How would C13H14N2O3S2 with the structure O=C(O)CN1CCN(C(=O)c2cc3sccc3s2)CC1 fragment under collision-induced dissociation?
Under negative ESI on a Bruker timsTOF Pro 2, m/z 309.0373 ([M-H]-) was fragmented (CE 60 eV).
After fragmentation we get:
- Abundant [> 30 %]: 80.979 138.968 [C6H3S2-]
- Less abundant [5–30 %]: 99.943 120.004
CCS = 190.5
